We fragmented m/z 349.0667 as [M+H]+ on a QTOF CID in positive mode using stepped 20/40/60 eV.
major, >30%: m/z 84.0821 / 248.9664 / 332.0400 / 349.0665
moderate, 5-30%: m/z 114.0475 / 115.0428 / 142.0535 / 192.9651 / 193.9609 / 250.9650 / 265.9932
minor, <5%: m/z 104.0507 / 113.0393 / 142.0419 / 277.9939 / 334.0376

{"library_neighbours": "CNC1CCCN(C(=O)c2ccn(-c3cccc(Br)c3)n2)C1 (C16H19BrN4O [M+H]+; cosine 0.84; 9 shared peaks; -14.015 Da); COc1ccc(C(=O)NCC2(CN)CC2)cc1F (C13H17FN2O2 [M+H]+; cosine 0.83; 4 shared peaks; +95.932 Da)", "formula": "C15H17BrN4O", "neutral_losses": "H3N (ammonia) to 332.0400", "smiles": "NC1CCCN(C(=O)c2[nH]nc(-c3ccccc3)c2Br)C1"}
